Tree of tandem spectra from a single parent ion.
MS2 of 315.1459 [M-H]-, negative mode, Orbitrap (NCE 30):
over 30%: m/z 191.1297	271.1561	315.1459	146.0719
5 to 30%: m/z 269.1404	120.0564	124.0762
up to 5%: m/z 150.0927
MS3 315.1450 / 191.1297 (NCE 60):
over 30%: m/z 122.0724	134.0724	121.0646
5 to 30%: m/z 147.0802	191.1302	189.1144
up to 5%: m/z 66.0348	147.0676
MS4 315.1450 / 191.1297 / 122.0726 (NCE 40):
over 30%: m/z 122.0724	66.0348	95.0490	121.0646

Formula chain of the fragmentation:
C16H19N4O3-, minus C6H4O3 gives C10H15N4-
Q: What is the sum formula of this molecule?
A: C16H20N4O3
Q: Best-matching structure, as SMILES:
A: Cc1nn(C)c2ncc(C(=O)N3CCCC(CC(=O)O)C3)cc12
